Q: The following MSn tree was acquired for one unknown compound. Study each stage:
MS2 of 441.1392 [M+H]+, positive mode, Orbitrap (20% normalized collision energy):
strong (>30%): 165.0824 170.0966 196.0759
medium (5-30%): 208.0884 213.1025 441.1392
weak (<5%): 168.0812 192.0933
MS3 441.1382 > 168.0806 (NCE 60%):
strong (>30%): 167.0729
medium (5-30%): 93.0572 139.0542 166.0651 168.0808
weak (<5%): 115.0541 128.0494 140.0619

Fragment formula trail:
C22H22FN4O3S+ -(C10H12FN3O3S)-> C12H10N+
Candidate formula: C22H21FN4O3S. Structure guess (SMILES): C(CNC(=O)N(c1ccccc1)c1ccccc1)N1c2cc(F)ccc2N(C)S1(=O)=O.
